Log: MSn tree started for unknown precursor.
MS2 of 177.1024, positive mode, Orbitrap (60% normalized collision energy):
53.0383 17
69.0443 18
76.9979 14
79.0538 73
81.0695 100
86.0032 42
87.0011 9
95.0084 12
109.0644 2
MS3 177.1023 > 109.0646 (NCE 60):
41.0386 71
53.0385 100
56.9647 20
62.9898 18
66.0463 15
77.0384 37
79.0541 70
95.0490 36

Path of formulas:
C10H13N2O+ -(C3H4N2)-> C7H9O+
- Adduct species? [M+H-H2O]+
- So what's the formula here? C10H14N2O2
- SMILES: O=C(O)C1CCCCC1n1cccn1
